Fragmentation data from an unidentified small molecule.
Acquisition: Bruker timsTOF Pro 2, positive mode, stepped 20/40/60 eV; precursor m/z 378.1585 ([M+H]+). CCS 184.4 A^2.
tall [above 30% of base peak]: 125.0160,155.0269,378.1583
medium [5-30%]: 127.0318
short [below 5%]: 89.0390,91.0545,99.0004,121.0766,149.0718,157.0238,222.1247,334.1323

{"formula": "C19H24ClN3O3", "smiles": "COc1ccc(Cl)cc1CN(C)C(=O)c1c2c(nn1C)C(C)OC(C)C2"}
